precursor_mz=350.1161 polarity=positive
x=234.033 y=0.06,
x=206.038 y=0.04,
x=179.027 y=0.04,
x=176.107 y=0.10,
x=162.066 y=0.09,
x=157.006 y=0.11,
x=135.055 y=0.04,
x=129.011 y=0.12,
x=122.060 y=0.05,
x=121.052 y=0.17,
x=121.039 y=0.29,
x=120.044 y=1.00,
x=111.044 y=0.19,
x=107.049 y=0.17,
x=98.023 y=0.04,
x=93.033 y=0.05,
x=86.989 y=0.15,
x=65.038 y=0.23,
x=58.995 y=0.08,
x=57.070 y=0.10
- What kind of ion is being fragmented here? [M+H]+
- Formulas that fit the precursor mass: C10H20N7O3PS (+0.7 ppm), C9H22ClFN5O4P (+1.8 ppm), C16H19N3O4S (-2.3 ppm), C10H18F3N3O7 (-2.5 ppm), C14H18F3N3O2S (+4.7 ppm); 44 CHNOPSFCl formulas within 5 ppm
- What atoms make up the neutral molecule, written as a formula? C16H19N3O4S
- Which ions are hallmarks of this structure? 57.070 = butyl cation
- Candidate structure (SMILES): CCCCOc1ccc(C=NNC2=NC(=O)C(CC(=O)O)S2)cc1
- Instrument: Orbitrap ID-X
- Energy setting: NCE 60%
